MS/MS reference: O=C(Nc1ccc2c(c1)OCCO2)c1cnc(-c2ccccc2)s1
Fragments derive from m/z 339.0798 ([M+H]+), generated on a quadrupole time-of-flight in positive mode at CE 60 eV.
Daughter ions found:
[188.0169,3%] | [164.0341,7%] | [162.0378,100%] | [160.0225,32%] | [150.0552,7%] | [135.0292,3%] | [121.0115,38%] | [116.0505,4%] | [106.0294,6%] | [104.0500,48%] | [91.0547,11%] | [77.0390,10%]
